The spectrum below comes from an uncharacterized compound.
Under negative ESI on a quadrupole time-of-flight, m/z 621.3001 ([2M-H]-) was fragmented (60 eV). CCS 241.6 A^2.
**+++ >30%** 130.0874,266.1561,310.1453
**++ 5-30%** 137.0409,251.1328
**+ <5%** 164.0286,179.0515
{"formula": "C16H22FNO4", "smiles": "COc1ccc(CCC(=O)NC(C)(C(=O)O)C(C)C)cc1F"}
